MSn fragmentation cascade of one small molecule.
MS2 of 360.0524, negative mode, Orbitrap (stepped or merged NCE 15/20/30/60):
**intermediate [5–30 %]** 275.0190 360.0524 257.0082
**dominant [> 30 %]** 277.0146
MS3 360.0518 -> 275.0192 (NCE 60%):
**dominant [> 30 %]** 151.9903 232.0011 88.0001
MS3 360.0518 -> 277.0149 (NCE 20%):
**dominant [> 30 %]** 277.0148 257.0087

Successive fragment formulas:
C15H11ClF4N3O- -(C4H5NO)-> C11H6ClF4N2-
Q: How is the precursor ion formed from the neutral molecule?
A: [M-H]-
Q: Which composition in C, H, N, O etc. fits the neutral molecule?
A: C15H12ClF4N3O
Q: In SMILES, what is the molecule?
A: Cn1cc(C(F)(F)F)nc1-c1cc(C(=O)NC2CC2)c(Cl)cc1F
Q: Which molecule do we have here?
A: 2-chloro-N-cyclopropyl-4-fluoro-5-[1-methyl-4-(trifluoromethyl)-1H-imidazol-2-yl]benzamide
